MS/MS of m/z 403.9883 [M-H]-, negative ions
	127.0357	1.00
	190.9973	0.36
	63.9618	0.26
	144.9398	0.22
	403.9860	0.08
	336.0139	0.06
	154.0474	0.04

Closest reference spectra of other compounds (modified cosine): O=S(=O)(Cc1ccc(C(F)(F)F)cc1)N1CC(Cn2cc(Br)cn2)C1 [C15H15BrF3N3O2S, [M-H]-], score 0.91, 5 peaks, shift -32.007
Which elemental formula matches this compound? C14H14BrF2N3O2S
Candidate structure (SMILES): O=S(=O)(Cc1cc(F)ccc1F)N1CC(Cn2cc(Br)cn2)C1
MS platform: Orbitrap ID-X
Which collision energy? NCE 30
